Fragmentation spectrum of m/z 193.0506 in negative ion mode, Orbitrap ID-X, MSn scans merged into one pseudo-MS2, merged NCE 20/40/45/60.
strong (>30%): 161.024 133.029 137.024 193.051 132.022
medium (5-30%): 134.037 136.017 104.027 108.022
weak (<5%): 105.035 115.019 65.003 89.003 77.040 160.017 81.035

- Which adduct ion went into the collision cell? [M-H]-
- Precursor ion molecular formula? C10H9O4-
- Top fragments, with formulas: 161.024 C9H5O3-; 133.029 C8H5O2-; 132.022 C8H4O2-
- Which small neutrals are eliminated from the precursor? CH4O (methanol) to 161.024
- From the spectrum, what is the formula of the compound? C10H10O4
- Unsaturation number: 6
- Which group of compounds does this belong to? Phenylpropanoids and polyketides / Cinnamic acids and derivatives
- Biosynthetic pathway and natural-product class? Shikimates and Phenylpropanoids / Phenylpropanoids (C6-C3)
- Output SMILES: COC(=O)C=Cc1ccc(O)c(O)c1
- Proposed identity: Methyl caffeate
- Which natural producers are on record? Actaea racemosa, Phellodendron chinense, Phellodendron amurense and others
